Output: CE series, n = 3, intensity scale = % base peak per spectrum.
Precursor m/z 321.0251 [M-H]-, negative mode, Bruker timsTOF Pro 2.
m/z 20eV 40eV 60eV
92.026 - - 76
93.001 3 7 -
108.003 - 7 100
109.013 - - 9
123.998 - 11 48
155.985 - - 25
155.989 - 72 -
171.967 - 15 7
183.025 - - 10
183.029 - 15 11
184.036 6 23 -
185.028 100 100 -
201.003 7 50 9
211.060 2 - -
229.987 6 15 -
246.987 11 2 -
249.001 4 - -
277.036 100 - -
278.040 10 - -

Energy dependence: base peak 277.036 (C14H13O2S2-) at low CE -> 108.003 (C6H4S-) at high CE.
Fragments	277.036 C14H13O2S2-; 229.987 C12H6OS2-; 184.036 C12H8S-; 171.967 C6H4O2S2-; 123.998 C6H4OS-; 108.003 C6H4S-; 92.026 C6H4O-
Formula	C15H14O4S2
Smiles	CCS(=O)(=O)c1ccc(Sc2ccccc2C(=O)O)cc1
Name	2-{[4-(ethanesulfonyl)phenyl]sulfanyl}benzoic acid
